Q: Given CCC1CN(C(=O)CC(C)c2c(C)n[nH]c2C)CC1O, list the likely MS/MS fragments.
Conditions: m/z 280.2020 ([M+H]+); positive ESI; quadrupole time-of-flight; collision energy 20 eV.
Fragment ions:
strong (>30%): 280.2023 123.0925 116.1077
medium (5-30%): 165.1031 158.1177 98.0971
weak (<5%): 184.1341
CCS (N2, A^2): 172.6
